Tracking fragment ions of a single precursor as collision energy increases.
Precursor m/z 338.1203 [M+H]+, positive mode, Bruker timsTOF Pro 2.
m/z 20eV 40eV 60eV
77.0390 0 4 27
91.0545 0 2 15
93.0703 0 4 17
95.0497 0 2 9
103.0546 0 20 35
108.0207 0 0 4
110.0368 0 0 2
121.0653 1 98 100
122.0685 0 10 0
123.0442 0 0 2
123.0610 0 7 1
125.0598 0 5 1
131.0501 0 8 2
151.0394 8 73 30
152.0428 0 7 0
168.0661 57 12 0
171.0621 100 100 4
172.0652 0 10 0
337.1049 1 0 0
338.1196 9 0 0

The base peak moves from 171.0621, C9H9F2O+, at the lowest energy to 121.0653, C8H9O+, at the highest.
Fragment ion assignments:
171.0621 C9H9F2O+, 168.0661 C8H10NO3+, 151.0394 C8H7O3+, 121.0653 C8H9O+, 103.0546 C8H7+, 93.0703 C7H9+, 91.0545 C7H7+, 77.0390 C6H5+
What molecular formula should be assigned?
C17H17F2NO4
What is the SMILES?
COc1ccc(C(=O)NC(C)c2ccc(OC(F)F)cc2)c(O)c1
